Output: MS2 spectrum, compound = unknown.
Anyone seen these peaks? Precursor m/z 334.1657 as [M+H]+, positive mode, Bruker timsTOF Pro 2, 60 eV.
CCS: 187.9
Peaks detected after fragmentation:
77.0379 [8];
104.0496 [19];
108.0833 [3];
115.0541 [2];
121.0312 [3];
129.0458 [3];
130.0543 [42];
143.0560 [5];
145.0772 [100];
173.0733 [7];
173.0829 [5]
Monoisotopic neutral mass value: 333.1590
Formula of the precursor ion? C19H20N5O+
Major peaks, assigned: 145.0772 C9H9N2+; 130.0543 C8H6N2+; 77.0379 C6H5+
Fragment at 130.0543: C8H6N2+
Neutral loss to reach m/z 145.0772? C10H11N3O
Is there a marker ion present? 77.0379 = phenyl
What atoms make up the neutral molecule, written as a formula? C19H19N5O
Double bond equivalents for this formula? 13
Which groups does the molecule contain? amide, benzene ring, imidazole
Resolved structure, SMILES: Cc1nc2cc(C(=O)NCc3nc4ccccc4n3C)ccc2n1C
